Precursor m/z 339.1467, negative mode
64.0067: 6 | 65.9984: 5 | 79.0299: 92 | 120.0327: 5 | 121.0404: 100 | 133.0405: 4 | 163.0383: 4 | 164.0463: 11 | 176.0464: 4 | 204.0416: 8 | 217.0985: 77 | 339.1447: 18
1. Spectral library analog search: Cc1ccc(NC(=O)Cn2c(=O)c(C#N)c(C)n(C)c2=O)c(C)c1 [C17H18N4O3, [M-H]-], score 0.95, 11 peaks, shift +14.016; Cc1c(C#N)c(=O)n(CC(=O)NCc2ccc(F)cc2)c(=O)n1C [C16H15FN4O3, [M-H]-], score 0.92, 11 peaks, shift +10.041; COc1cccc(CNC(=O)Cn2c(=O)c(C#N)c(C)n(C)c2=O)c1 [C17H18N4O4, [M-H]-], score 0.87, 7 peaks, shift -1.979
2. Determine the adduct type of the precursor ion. [M-H]-
3. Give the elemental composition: C18H20N4O3
4. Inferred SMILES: CCc1cccc(C)c1NC(=O)Cn1c(=O)c(C#N)c(C)n(C)c1=O
5. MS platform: Bruker timsTOF Pro 2
6. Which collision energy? 40 eV
7. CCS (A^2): 179.7
